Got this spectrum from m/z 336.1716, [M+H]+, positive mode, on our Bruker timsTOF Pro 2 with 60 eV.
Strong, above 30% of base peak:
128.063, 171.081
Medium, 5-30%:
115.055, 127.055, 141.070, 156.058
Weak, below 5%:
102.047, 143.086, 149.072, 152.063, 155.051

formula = C20H21N3O2
rdbe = 12
groups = amide, methoxy, benzene ring, pyrazole
smiles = COc1cc(CNC(=O)c2cc3n(n2)CCCC3)cc2ccccc12
name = N-[(4-methoxynaphthalen-2-yl)methyl]-4H,5H,6H,7H-pyrazolo[1,5-a]pyridine-2-carboxamide
